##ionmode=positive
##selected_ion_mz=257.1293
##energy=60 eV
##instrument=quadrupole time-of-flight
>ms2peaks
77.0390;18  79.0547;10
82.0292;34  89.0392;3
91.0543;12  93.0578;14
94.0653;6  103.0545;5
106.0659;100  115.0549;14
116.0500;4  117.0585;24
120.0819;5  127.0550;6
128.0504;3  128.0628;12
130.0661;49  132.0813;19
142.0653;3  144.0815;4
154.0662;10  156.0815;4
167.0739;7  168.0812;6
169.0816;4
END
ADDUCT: [M+H]+
NEUTRAL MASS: 256.1212
FORMULA: C15H16N2O2
DIAGNOSTIC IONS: 91.0543 = benzyl/tropylium, 77.0390 = phenyl
GROUPS: amide; benzene ring
NAME: 1-(2,2-dimethyl-2,3-dihydro-1H-indol-1-yl)-2-(1,2-oxazol-3-yl)ethan-1-one
SMILES: CC1(C)Cc2ccccc2N1C(=O)Cc1ccon1
